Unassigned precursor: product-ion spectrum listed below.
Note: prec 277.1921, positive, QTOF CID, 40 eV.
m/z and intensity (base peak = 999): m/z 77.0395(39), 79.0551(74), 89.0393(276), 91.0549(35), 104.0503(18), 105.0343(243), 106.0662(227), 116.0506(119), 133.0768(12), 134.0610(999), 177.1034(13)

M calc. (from [M+H]+): 277.1921 - 1.0073 = 276.1848 Da
Against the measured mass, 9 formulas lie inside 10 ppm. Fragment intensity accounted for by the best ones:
C9H24N8S +1.3 ppm, 4%
C16H24N2O2 +3.8 ppm, 100%
C11H25ClN6 +6.9 ppm, 60%
Best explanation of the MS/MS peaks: C16H24N2O2 (+3.8 ppm, RDBE 6).
Annotated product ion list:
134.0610 C8H8NO+, loss of C8H17NO
116.0506 C8H6N+, loss of C8H19NO2
106.0662 C7H8N+, loss of C9H17NO2
105.0343 C7H5O+, loss of C9H20N2O; benzoyl
91.0549 C7H7+, loss of C9H18N2O2; benzyl/tropylium
89.0393 C7H5+, loss of C9H20N2O2
79.0551 C6H7+, loss of C10H18N2O2
77.0395 C6H5+, loss of C10H20N2O2; phenyl
Fragment-to-structure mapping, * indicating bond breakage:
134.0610 *C(=O)c1ccc(CN)cc1
106.0662 *c1ccc(CN)cc1
105.0343 *C(=O)c1ccc(*)cc1
91.0549 *Cc1ccc(*)cc1
Correct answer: CC(C)CC1COCCN1C(=O)c1ccc(CN)cc1 with formula C16H24N2O2
